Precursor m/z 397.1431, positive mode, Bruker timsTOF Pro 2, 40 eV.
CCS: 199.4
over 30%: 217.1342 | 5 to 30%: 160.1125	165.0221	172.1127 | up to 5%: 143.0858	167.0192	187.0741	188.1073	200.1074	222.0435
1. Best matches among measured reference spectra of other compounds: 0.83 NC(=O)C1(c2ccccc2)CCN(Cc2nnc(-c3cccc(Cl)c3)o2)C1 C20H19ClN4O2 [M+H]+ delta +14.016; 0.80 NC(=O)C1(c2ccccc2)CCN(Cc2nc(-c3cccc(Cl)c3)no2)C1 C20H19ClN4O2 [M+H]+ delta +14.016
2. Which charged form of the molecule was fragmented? [M+H]+
3. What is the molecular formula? C21H21ClN4O2
4. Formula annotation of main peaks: 217.1342 C13H17N2O+, 172.1127 C12H14N+, 160.1125 C11H14N+
5. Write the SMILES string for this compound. C(N)(=O)C1(c2ccccc2)CCN(Cc2nc(-c3cccc(Cl)c3)no2)CC1
